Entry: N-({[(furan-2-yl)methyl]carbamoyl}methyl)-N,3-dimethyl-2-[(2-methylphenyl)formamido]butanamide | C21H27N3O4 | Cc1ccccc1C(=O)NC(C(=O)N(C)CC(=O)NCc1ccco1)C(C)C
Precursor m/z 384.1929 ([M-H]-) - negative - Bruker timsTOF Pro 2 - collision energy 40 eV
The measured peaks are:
Large [above 30% of base peak]: m/z 87.056 / 167.083
Medium [5-30%]: m/z 67.019 / 79.019 / 96.046 / 134.061 / 216.103 / 313.156
Ion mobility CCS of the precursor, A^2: 190.0
